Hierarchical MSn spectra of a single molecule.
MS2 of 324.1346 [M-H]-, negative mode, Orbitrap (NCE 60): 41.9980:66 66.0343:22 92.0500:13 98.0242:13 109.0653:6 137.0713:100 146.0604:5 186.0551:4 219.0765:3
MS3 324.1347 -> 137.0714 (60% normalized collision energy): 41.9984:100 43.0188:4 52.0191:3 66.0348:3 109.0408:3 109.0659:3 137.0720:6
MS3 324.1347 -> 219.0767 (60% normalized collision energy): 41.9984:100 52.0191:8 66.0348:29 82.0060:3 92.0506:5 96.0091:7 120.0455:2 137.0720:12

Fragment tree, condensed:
C18H18N3O3- -(C11H9NO2)-> C7H9N2O-
C18H18N3O3- -(C7H7N)-> C11H11N2O3-
1. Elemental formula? C18H19N3O3
2. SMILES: C1C(C(=O)Nc2onc3c2CCCC3)CC(=O)N1c1ccccc1
3. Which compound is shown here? 5-oxo-1-phenyl-N-(4,5,6,7-tetrahydro-2,1-benzoxazol-3-yl)pyrrolidine-3-carboxamide
